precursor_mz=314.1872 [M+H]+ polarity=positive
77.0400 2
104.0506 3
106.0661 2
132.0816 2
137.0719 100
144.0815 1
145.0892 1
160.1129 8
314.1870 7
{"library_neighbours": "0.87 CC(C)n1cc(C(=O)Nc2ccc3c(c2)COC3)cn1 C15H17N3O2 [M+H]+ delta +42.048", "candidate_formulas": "C9H25FN7O2P (+2.5 ppm), C18H23N3O2 (+2.9 ppm), C12H25F2N3O4 (-4.4 ppm), C15H27N3O2S (-7.9 ppm); 26 CHNOPSFCl formulas within 10 ppm", "formula": "C18H23N3O2", "smiles": "Cc1nn(C)c(C)c1C(=O)OCC1CCN(c2ccccc2)C1", "instrument": "Bruker timsTOF Pro 2", "collision_energy": "stepped 20/40/60 eV", "ccs": "177.1"}
